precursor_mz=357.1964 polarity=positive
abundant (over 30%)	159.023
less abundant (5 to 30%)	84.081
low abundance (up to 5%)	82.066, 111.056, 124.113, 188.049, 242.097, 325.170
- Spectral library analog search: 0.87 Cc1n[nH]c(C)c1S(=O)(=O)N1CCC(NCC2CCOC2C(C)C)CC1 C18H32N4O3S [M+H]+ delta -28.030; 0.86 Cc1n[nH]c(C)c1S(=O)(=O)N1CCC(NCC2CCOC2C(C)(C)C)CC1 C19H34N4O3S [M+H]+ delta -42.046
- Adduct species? [M+H]+
- Formula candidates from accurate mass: C16H28N4O3S (+2.6 ppm), C14H30F2N4S2 (+3.2 ppm), C18H29ClN2O3 (+6.9 ppm), C13H30ClFN6S (-9.5 ppm); 47 CHNOPSFCl formulas within 10 ppm
- Give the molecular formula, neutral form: C16H28N4O3S
- What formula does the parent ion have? C16H29N4O3S+
- Proposed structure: COC1CCCC1NC1CCN(S(=O)(=O)c2c(C)n[nH]c2C)CC1
- Name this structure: 1-[(3,5-dimethyl-1H-pyrazol-4-yl)sulfonyl]-N-[(1R,2R)-2-methoxycyclopentyl]piperidin-4-amine
- MS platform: Bruker timsTOF Pro 2
- Energy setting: 40 eV
- CCS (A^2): 182.6
